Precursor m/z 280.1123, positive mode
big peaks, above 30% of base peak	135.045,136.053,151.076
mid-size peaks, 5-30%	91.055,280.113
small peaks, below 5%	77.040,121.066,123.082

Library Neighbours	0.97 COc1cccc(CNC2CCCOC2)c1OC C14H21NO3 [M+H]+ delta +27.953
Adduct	[M+H]+
Neutral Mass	279.1041
Formula	C13H17N3O2S
Fragments	151.076 C9H11O2+, 135.045 C8H7O2+, 91.055 C7H7+
Diagnostic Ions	91.055 = benzyl/tropylium; 77.040 = phenyl
Smiles	CCc1nnc(NCc2cccc(OC)c2OC)s1
Instrument	Bruker timsTOF Pro 2
Collision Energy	20/40/60 eV combined
Ccs	162.6
